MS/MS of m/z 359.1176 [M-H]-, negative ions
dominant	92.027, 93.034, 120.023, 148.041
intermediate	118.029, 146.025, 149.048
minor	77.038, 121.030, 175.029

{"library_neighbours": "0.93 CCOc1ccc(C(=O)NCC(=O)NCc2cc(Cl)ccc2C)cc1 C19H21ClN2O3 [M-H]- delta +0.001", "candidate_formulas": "C19H21ClN2O3 (+2.2 ppm), C10H25N4O6PS (+4.5 ppm), C22H17FN2O2 (-7.0 ppm), C8H16F4N10S (+9.0 ppm); 100 CHNOPSFCl formulas within 10 ppm", "formula": "C19H21ClN2O3", "fragments": "148.041 C8H6NO2-, 146.025 C8H4NO2-, 121.030 C7H5O2-, 118.029 C7H4NO-, 93.034 C6H5O-", "rdbe": "10", "smiles": "N(CC(=O)NC(C)c1cccc(Cl)c1)C(=O)c1ccc(OCC)cc1", "name": "N-[(1R)-1-(3-chlorophenyl)ethyl]-2-[(4-ethoxyphenyl)formamido]acetamide", "instrument": "Bruker timsTOF Pro 2", "collision_energy": "60 eV", "ccs": "195.1"}
